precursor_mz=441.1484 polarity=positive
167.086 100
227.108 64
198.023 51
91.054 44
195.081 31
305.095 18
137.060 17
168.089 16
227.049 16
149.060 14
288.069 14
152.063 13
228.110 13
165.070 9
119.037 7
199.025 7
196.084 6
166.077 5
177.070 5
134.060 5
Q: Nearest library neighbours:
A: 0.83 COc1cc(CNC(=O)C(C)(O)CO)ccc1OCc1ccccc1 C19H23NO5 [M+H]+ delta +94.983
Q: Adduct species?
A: [M+H]+
Q: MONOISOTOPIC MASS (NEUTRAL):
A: 440.1406
Q: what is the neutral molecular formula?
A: C23H24N2O5S
Q: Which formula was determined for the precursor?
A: C23H25N2O5S+
Q: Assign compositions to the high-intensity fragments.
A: 227.108 C15H15O2+, 198.023 C8H8NO3S+, 195.081 C14H11O+, 167.086 C13H11+, 91.054 C7H7+
Q: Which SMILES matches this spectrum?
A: COc1cc(CNC(=O)c2ccccc2NS(C)(=O)=O)ccc1OCc1ccccc1
Q: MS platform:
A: Bruker timsTOF Pro 2
Q: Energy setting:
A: stepped 20/40/60 eV
Q: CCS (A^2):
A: 198.3
